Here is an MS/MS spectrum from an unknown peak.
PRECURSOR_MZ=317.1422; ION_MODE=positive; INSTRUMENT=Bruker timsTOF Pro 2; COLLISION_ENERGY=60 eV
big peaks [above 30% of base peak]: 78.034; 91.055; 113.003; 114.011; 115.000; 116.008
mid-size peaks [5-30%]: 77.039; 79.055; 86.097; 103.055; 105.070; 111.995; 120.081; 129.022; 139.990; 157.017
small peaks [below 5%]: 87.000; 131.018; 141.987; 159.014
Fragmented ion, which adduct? [M+H]+. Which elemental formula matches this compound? C18H21ClN2O. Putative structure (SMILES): CC(C)(C)C(Cc1ccccc1)NC(=O)c1ccncc1Cl. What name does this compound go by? 3-chloro-N-(3,3-dimethyl-1-phenylbutan-2-yl)pyridine-4-carboxamide.
